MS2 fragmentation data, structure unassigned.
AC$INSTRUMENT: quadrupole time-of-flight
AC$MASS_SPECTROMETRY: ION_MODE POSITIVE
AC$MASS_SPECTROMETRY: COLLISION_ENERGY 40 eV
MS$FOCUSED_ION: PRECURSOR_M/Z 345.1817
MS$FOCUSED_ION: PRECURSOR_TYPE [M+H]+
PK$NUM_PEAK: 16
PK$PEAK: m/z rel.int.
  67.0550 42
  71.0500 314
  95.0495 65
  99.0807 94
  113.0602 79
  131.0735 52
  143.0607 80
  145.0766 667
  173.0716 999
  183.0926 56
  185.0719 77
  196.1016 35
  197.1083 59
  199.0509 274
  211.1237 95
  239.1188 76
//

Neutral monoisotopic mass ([M+H]+): 345.1817 - 1.0073 = 344.1744 Da
Note: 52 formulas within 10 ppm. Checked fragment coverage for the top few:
C19H24N2O4 +2.4 ppm, 99%
C9H25FN8O3S -2.9 ppm, 65%
C9H22F2N8O4 +3.5 ppm, 74%
C17H21FN6O -4.8 ppm, 88%
C19H25ClN4 -6.8 ppm, 73%
Best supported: C19H24N2O4, mass error +2.4 ppm, RDBE 9.
Annotated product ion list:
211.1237 C14H15N2+, loss of C5H10O4
199.0509 C11H7N2O2+, loss of C8H18O2
173.0716 C10H9N2O+, loss of C9H16O3
145.0766 C9H9N2+, loss of C10H16O4
71.0500 C4H7O+, loss of C15H18N2O3
Spectrum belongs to methyl 3-[2-(3-ethoxycyclobutyl)acetamido]-1-methyl-1H-indole-2-carboxylate (C19H24N2O4); structure given as CCOC1CC(CC(=O)Nc2c(C(=O)OC)n(C)c3ccccc23)C1.
